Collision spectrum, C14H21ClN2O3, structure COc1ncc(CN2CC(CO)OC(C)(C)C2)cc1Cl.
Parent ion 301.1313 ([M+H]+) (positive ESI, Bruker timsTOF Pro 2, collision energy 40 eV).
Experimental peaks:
  156.0217[100%] C7H7ClNO+
  87.0007[31%]
  114.9955[11%]
  128.0271[9%] C6H7ClN+
Ion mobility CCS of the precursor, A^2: 174.1
